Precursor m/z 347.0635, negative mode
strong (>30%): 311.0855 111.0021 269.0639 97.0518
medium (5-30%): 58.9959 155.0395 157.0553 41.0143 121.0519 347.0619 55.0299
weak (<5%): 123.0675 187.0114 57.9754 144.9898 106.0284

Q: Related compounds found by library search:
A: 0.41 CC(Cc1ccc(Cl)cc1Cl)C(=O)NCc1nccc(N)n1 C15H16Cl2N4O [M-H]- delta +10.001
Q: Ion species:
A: [M+Cl]-
Q: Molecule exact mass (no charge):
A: 312.0939
Q: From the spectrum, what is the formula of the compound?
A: C10H16N8S2
Q: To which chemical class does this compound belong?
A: Organoheterocyclic compounds > Azoles > Thiazoles
Q: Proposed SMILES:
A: C(CNC(=NC)NC#N)SCc1csc(N=C(N)N)n1
Q: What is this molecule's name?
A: Tiotidine
Q: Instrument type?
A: Orbitrap ID-X, MSn scans merged into one pseudo-MS2
Q: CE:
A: merged NCE 15/20/40/60
